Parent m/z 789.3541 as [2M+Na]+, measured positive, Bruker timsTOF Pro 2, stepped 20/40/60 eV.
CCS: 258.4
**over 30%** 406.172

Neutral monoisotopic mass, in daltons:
383.1821
Q: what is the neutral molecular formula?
C19H24F3N3O2
